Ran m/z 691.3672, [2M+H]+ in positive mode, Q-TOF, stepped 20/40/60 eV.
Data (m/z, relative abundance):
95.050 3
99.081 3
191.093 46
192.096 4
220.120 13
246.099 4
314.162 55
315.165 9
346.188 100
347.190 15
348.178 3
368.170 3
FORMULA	C17H23N5O3
PRECURSOR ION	C34H47N10O6+
GROUPS	amide; methoxy; imidazole
NAME	2-[1-(1-methoxycyclopentanecarbonyl)-3-methylazetidin-3-yl]-5-(1-methyl-1H-imidazol-4-yl)-1,3,4-oxadiazole
SMILES	COC1(C(=O)N2CC(C)(c3nnc(-c4cn(C)cn4)o3)C2)CCCC1
